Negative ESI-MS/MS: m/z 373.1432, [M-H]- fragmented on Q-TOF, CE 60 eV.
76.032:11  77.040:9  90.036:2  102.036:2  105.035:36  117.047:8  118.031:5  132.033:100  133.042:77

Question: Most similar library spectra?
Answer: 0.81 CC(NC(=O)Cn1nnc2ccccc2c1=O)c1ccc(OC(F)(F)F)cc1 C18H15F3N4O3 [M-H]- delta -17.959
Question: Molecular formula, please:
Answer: C20H18N6O2
Question: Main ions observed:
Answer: 77.040 C6H5-; 76.032 C6H4-
Question: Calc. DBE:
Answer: 15
Question: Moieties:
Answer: amide, benzene ring, pyrazole
Question: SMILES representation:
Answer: n1nn(CC(=O)NCc2ccccc2Cn2cccn2)c(=O)c2ccccc12
